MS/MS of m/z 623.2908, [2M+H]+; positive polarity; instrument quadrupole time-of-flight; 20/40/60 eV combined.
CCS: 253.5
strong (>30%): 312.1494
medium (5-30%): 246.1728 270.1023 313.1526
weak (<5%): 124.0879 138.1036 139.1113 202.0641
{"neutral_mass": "311.1416", "formula": "C13H21N5O2S", "smiles": "CC(C)n1cc(S(=O)(=O)Nc2cc(C(C)(C)C)n[nH]2)cn1"}
